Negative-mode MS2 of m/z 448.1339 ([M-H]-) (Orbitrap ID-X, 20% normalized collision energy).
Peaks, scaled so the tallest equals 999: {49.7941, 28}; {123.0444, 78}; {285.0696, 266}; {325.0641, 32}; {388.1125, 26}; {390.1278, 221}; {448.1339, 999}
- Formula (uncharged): C24H23N3O4S
- Elucidated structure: COc1ccccc1OCC(=O)Nc1ccc2c(c1)Sc1ncccc1C(=O)N2C(C)C
